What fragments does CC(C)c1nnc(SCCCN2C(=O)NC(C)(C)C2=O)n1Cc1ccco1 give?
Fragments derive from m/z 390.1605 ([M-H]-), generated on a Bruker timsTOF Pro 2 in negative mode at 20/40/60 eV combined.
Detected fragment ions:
dominant:
222.071 [C10H12N3OS-]; 142.045 [C5H8N3S-]
intermediate:
390.159 [C18H24N5O3S-]; 310.133; 141.037 [C7H9OS-]
minor:
190.099 [C10H12N3O-]; 127.052 [C5H7N2O2-]
CCS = 192.9
